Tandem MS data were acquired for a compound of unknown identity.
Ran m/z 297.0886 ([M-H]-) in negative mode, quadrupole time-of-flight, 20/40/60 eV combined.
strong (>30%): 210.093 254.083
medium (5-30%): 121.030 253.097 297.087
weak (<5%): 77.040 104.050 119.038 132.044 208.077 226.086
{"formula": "C16H14N2O4", "smiles": "C(=O)(NC(C(N)=O)c1ccccc1)c1ccc(C(=O)O)cc1"}
